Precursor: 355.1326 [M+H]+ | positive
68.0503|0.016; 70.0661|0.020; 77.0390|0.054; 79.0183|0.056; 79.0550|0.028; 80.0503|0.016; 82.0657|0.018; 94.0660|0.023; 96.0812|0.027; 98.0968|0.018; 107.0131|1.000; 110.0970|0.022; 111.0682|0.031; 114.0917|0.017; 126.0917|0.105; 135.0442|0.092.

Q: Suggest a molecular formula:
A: C16H22N2O5S
Q: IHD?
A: 7
Q: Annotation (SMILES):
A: O=S(=O)(NCC1CN(C2CC2)CCO1)c1cccc2c1OCCO2
Q: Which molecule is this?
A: N-[(4-cyclopropylmorpholin-2-yl)methyl]-2,3-dihydro-1,4-benzodioxine-5-sulfonamide
Q: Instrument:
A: Bruker timsTOF Pro 2
Q: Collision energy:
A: 60 eV
Q: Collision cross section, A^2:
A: 186.1
